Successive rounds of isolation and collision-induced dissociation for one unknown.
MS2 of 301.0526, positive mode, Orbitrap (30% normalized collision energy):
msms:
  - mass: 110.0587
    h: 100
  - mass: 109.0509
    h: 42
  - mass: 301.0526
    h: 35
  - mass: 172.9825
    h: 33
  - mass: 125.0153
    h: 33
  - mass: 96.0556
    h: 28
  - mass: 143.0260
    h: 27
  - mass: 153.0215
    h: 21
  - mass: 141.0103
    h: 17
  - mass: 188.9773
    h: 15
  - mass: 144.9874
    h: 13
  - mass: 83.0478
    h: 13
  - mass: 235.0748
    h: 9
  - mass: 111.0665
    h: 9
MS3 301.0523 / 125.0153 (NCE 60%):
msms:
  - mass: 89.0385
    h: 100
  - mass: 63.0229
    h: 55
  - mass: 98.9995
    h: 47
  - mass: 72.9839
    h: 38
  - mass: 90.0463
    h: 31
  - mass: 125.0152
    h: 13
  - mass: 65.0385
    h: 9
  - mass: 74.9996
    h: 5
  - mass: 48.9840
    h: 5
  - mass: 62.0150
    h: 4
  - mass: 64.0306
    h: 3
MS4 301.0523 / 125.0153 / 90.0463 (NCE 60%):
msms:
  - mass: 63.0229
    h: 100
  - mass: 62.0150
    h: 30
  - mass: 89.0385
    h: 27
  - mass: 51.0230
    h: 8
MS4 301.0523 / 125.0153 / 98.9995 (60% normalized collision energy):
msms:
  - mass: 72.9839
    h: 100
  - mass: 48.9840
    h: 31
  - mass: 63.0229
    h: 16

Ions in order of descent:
C11H14ClN4O2S+, minus C4H8N4O2S gives C7H6Cl+, minus Cl gives C7H6+
C11H14ClN4O2S+, minus C4H8N4O2S gives C7H6Cl+, minus C2H2 gives C5H4Cl+
Which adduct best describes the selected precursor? [M+H]+. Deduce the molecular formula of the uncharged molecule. C11H13ClN4O2S. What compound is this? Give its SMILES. Cc1ccc(Cl)cc1S(=O)(=O)NCCc1ncn[nH]1.
